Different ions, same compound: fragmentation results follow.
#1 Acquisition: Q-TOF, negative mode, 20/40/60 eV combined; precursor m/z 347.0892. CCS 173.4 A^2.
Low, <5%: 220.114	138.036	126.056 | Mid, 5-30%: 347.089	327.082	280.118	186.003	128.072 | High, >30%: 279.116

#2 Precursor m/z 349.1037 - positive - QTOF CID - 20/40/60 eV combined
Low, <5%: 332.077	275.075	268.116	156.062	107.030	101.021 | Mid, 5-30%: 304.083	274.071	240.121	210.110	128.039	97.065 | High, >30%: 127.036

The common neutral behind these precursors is 348.0965 from 347.0892 as [M-H]-; 348.0964 from 349.1037 as [M+H]+.
Deduce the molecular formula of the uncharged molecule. C14H18F2N2O4S
Assigned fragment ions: from the [M-H]- precursor, 327.082 C14H16FN2O4S-; 186.003 C7H5FNO2S-; 128.072 C6H10NO2-
Suggested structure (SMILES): C(NS(=O)(=O)Cc1c(F)cccc1F)C1(C(N)=O)CCOCC1
